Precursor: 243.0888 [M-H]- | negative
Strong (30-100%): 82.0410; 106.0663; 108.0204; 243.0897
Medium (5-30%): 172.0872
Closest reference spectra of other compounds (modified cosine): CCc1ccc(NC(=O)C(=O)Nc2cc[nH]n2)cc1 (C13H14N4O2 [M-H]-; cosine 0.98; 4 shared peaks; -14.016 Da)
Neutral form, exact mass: 244.0960
Molecular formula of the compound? C12H12N4O2
Molecular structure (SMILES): Cc1cccc(NC(=O)C(=O)Nc2cc[nH]n2)c1
Compound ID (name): N'-(3-methylphenyl)-N-(1H-pyrazol-3-yl)ethanediamide
Instrument: Bruker timsTOF Pro 2
Energy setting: stepped 20/40/60 eV
CCS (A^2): 157.8
